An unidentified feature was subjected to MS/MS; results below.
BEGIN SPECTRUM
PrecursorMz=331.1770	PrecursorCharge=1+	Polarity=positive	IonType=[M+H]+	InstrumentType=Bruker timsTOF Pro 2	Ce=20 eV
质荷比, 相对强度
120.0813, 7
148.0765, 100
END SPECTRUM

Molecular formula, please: C17H22N4O3. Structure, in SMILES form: Cc1noc(C2(NC(=O)c3cccc(N(C)C)c3)CCOCC2)n1.
